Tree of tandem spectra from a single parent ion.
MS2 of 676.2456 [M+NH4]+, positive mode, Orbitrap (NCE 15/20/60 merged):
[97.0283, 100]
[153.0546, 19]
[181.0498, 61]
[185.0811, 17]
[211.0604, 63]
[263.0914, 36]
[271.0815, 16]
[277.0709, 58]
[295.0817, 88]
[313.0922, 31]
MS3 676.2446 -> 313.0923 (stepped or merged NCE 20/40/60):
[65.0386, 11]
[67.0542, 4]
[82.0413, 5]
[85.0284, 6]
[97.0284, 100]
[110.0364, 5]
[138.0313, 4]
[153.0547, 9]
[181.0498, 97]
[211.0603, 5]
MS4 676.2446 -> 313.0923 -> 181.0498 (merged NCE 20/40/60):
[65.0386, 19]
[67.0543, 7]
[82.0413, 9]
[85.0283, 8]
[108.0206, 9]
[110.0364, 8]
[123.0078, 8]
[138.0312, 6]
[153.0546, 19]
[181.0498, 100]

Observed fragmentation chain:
C29H42NO17+ -(C15H25NO9)-> C14H17O8+ -(C5H8O4)-> C9H9O4+
- What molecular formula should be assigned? C29H38O17
- Structural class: Hydrolyzable tannins
- Assigned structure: COc1cc(C(=O)OCC2(O)COC(OCC3OC(Oc4c(OC)cc(CO)cc4OC)C(O)C(O)C3O)C2O)cc(OC)c1O
